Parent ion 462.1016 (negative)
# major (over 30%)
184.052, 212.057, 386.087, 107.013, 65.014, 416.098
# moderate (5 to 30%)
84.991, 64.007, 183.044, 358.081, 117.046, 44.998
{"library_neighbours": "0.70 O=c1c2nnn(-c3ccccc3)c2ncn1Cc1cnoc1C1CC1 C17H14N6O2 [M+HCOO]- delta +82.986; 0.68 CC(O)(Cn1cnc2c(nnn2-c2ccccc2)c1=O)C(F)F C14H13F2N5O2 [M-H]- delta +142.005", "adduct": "[M+HCOO]-", "neutral_mass": "417.1049", "formula": "C19H14F3N5O3", "neutral_losses": "CH2O2 (formic acid from the adduct) to 416.098", "smiles": "O=c1c2nnn(-c3ccccc3)c2ncn1CC(O)c1ccc(OC(F)(F)F)cc1", "instrument": "Orbitrap ID-X, MSn scans merged into one pseudo-MS2", "collision_energy": "NCE 15/20/40/60 merged"}
